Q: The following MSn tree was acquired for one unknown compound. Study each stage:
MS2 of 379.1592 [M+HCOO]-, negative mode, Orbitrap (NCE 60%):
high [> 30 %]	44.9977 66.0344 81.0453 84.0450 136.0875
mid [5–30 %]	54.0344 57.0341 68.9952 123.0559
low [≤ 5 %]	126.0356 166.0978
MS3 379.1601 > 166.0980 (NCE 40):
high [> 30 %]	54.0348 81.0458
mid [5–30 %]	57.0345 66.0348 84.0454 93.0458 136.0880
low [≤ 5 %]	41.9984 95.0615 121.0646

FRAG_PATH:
C15H22F3N4O4- -(C7H10F3NO3)-> C8H12N3O-
- State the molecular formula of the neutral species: C14H21F3N4O2
- Any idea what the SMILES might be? CC(C)C(NC(=O)N1CCOC(c2ccnn2C)C1)C(F)(F)F
- Give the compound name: 2-(1-methyl-1H-pyrazol-5-yl)-N-[(2S)-1,1,1-trifluoro-3-methylbutan-2-yl]morpholine-4-carboxamide
